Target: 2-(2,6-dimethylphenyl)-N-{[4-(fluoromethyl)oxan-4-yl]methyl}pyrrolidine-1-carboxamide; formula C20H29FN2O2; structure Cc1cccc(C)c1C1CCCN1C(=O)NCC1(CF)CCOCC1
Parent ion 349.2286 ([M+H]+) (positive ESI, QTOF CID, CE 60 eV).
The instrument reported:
70.0660(410) <C4H8N+>,91.0550(254) <C4H8FO+>,105.0706(804) <C5H10FO+>,117.0706(239) <C6H10FO+>,
119.0863(818) <C6H12FO+>,129.0707(999) <C7H10FO+>,131.0861(560) <C7H12FO+>,133.0657(217),
142.0790(244) <C8H11FO+>,144.0942(903) <C8H13FO+>,159.1175(393),174.1284(200)
CCS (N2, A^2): 177.1
